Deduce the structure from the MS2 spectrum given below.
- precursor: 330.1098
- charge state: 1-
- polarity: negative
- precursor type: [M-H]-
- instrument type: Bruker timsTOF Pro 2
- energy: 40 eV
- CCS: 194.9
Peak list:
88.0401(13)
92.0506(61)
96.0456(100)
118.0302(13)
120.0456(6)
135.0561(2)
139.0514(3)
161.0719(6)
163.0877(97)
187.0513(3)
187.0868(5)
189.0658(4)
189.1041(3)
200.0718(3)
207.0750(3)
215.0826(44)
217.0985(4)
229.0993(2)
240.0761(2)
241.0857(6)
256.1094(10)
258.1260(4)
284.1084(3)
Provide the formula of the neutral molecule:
C16H17N3O5
Connectivity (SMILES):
CCc1ocnc1C(=O)Nc1ccc(C(=O)NC(C)C(=O)O)cc1
